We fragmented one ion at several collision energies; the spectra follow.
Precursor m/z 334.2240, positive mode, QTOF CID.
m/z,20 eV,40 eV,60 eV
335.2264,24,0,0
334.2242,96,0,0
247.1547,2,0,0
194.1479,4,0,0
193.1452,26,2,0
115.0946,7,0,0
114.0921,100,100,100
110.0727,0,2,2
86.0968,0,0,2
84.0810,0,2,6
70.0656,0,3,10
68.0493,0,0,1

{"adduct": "[M+H]+", "fragments": "193.1452 C10H17N4+; 114.0921 C6H12NO+; 70.0656 C4H8N+", "formula": "C17H27N5O2", "smiles": "Cc1ccc(NC2CCN(C(=O)C(C)N3CCOCC3)CC2)nn1", "name": "1-{4-[(6-methylpyridazin-3-yl)amino]piperidin-1-yl}-2-(morpholin-4-yl)propan-1-one"}
